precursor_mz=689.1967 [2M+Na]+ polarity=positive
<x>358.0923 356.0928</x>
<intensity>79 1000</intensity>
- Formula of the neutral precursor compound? C17H19NO4S
- Determine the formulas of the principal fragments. 356.0928 C17H19NNaO4S+
- Which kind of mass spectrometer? Bruker timsTOF Pro 2
- Energy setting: stepped 20/40/60 eV
- CCS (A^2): 246.2
